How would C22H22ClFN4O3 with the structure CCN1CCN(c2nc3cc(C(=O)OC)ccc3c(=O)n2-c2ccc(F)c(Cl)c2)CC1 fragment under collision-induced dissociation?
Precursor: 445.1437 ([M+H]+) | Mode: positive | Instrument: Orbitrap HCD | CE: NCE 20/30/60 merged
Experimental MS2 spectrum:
1) moz = 56.0493, y = 5, assignment = C3H6N+
2) moz = 72.0805, y = 4, assignment = C4H10N+
3) moz = 98.0959, y = 27, assignment = C6H12N+
4) moz = 204.0654, y = 5
5) moz = 331.0276, y = 14, assignment = C16H9ClFN2O3+
6) moz = 374.0694, y = 100, assignment = C21H13ClN3O2+
7) moz = 400.0853, y = 4, assignment = C20H16ClFN3O3+
8) moz = 445.1432, y = 57, assignment = C22H23ClFN4O3+
